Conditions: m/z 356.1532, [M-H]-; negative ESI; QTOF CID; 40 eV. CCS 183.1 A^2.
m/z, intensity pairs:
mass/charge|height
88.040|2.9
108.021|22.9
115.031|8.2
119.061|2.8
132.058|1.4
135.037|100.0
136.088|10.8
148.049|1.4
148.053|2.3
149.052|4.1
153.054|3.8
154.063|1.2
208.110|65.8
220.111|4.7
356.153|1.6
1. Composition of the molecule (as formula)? C18H20FN5O2
2. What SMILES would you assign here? COCC(=O)Nc1c[nH]nc1C1CCCN(c2cccc(F)c2C#N)C1
3. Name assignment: N-{3-[1-(2-cyano-3-fluorophenyl)piperidin-3-yl]-1H-pyrazol-4-yl}-2-methoxyacetamide
